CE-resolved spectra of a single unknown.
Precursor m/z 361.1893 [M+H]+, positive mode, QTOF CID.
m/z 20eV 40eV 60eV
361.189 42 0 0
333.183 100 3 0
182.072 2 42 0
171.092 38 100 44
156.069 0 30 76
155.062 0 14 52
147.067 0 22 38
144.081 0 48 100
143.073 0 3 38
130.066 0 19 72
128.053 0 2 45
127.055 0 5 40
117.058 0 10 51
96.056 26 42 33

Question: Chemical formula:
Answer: C19H20N8
Question: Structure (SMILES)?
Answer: CC1(C)Cc2c(cnn2-c2ccccc2)CN(c2nccn3nnnc23)C1
Question: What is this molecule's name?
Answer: 7,7-dimethyl-1-phenyl-5-{[1,2,3,4]tetrazolo[1,5-a]pyrazin-8-yl}-1H,4H,5H,6H,7H,8H-pyrazolo[4,3-c]azepine
